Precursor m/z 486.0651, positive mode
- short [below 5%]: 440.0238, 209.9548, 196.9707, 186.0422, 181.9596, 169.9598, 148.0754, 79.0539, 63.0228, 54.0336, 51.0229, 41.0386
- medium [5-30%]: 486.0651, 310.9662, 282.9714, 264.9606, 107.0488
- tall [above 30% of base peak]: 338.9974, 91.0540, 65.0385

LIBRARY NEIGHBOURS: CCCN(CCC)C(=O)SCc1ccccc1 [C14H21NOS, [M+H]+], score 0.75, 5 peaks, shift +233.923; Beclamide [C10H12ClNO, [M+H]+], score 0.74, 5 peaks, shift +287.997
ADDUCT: [M+H]+
FORMULA: C22H20BrN3O5
DIAGNOSTIC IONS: 91.0540 = benzyl/tropylium
SMILES: CCOC(=O)c1nn(-c2cccc(Br)c2)c(=O)cc1OCC(=O)NCc1ccccc1
INSTRUMENT: Orbitrap ID-X, MSn scans merged into one pseudo-MS2
COLLISION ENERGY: stepped or merged NCE 20/30/40/60
